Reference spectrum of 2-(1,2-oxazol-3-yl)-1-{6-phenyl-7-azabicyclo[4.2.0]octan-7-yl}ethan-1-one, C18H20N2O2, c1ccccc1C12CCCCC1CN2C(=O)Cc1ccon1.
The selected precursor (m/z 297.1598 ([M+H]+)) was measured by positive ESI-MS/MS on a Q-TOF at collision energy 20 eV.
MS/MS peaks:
strong (>30%): 127.0506 [C5H7N2O2+] 129.0702 [C10H9+] 139.0506 [C6H7N2O2+] 171.1174 [C13H15+]
medium (5-30%): 91.0541 [C7H7+] 110.0238 [C5H4NO2+] 143.0861 [C11H11+] 297.1598 [C18H21N2O2+]
weak (<5%): 117.0700 [C9H9+]
Ion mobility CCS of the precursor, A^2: 165.1
